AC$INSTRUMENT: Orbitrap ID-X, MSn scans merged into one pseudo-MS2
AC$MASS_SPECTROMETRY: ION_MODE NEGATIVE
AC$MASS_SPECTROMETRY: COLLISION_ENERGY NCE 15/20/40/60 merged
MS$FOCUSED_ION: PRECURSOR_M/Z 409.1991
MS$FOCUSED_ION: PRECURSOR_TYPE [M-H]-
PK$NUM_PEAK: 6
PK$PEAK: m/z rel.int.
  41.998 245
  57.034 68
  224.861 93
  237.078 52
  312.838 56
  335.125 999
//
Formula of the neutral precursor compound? C21H26N6O3. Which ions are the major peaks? 335.125 C17H15N6O2-, 237.078 C13H9N4O-, 57.034 C3H5O-, 41.998 CNO-. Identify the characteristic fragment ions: 41.998 = cyanate. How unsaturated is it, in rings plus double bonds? 12. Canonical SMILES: CN(CCNc1ccc2ncc(-c3ccc(C(N)=O)cc3)n2n1)C(=O)OC(C)(C)C.
